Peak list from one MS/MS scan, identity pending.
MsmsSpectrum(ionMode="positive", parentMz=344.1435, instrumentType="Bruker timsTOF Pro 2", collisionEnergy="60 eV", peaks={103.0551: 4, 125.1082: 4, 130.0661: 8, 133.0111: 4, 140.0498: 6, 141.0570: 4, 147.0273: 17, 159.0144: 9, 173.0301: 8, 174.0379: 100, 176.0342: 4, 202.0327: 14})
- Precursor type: [M+H]+
- What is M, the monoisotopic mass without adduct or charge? 343.1354
- Major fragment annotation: 202.0327 C11H8NOS+; 174.0379 C10H8NS+; 159.0144 C9H5NS+
- Any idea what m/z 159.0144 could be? C9H5NS+
- Loss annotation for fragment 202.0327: C7H14N2O
- Which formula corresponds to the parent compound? C18H21N3O2S
- What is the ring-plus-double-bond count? 10
- Substructures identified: amide; lactam; benzene ring; thiazole
- What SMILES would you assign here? Cc1csc(-c2ccc(C(=O)NC(C)CN3CCCC3=O)cc2)n1
